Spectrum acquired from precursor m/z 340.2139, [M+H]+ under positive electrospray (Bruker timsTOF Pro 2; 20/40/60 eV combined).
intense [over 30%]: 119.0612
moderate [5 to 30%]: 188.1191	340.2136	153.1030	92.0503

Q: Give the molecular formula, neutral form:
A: C19H25N5O
Q: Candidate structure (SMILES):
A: CN(C)Cc1cc(OC2CCN(Cc3cc(C#N)n(C)c3)C2)ccn1
